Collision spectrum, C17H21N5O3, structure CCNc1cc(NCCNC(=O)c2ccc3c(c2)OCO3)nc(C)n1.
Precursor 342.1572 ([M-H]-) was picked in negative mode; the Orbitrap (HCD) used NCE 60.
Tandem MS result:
151.0980	999	C7H11N4-
123.0670	188	C5H7N4-
41.9980	188	CNO-
122.0590	166	C5H6N4-
